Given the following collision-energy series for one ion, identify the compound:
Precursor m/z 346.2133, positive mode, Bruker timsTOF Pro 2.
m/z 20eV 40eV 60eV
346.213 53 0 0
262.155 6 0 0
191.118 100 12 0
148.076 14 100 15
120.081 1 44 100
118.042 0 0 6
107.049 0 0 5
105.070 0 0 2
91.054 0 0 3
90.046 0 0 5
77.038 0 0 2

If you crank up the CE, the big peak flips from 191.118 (C11H15N2O+) to 120.081 (C8H10N+).
Q: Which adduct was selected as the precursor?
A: [M+H]+
Q: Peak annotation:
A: 191.118 C11H15N2O+; 148.076 C9H10NO+; 120.081 C8H10N+
Q: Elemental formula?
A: C19H27N3O3
Q: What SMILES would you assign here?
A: CNC(=O)c1ccc(CN(C)CC(=O)N2CCOCC2C2CC2)cc1
